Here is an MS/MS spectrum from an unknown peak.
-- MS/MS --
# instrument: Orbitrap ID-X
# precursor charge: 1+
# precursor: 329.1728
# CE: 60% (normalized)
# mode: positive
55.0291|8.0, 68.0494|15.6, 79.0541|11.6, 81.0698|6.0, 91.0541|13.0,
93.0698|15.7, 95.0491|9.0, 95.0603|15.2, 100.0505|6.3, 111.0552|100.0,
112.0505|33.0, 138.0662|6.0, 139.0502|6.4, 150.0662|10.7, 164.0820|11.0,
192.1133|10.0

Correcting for [M+H]+, the parent compound comes out at 329.1728 - 1.0073 = 328.1655 Da.
20 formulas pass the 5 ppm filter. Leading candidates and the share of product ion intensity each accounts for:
C13H21FN6O3 -1.2 ppm, 100%
C16H20N6O2 +2.3 ppm, 100%
C14H25N4O3P -2.8 ppm, 100%
C15H25ClN4O2 -3.3 ppm, 100%
Parsimony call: C16H20N6O2 (+2.3 ppm, RDBE 10) beats C13H21FN6O3, which covers the fragments equally but needs more heteroatom kinds.
Peak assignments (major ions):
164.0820 C8H10N3O+, loss of C8H11N3O
150.0662 C7H8N3O+, loss of C9H13N3O
112.0505 C4H6N3O+, loss of C12H15N3O
95.0603 C5H7N2+, loss of C11H14N4O2
93.0698 C7H9+, loss of C9H12N6O2
91.0541 C7H7+, loss of C9H14N6O2
79.0541 C6H7+, loss of C10H14N6O2
Fragmentation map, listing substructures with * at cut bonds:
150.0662 *CN(*)C(=O)c1nccc(C)n1
112.0505 *C(*)c1n[nH]c(=O)n1C
95.0603 *c1nccc(C)n1
79.0541 *CCC(*)C1CC1
Output: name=3-[3-cyclopropyl-1-(4-methylpyrimidine-2-carbonyl)pyrrolidin-2-yl]-4-methyl-4,5-dihydro-1H-1,2,4-triazol-5-one; formula=C16H20N6O2; smiles=Cc1ccnc(C(=O)N2CCC(C3CC3)C2c2n[nH]c(=O)n2C)n1
